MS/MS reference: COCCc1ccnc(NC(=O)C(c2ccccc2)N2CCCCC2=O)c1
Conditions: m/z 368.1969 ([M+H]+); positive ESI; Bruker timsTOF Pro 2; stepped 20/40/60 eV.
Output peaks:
188.1074 100
216.1027 75
91.0546 18
350.1866 18
153.1026 17
160.1123 13
82.0656 12
121.0765 7
117.0703 6
143.0859 4
322.1918 4
104.0498 4
368.1977 3
Ion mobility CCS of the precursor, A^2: 192.7
